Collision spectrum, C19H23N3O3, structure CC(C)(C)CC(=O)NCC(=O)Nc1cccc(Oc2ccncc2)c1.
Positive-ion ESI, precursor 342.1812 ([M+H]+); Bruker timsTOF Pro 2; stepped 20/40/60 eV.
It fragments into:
71.086 / 3% <C5H11+>; 96.045 / 7% <C5H6NO+>; 99.081 / 17% <C6H11O+>; 128.108 / 6% <C7H14NO+>; 156.103 / 10% <C8H14NO2+>; 186.079 / 4% <C11H10N2O+>; 187.087 / 92% <C11H11N2O+>; 197.072 / 3% <C12H9N2O+>; 199.087 / 13% <C12H11N2O+>; 213.066 / 6% <C12H9N2O2+>
244.109 / 65% <C13H14N3O2+>; 342.182 / 100% <C19H24N3O3+>
Collision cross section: 196.2
